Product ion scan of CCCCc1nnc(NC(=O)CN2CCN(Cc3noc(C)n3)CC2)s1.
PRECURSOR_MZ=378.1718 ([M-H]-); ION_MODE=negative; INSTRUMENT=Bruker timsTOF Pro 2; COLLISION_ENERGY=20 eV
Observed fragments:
WEAK [0-5%]:
319.1350
MEDIUM [5-30%]:
336.1619 279.1159
STRONG [30-100%]:
378.1728 83.0258
Ion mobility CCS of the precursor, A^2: 198.7
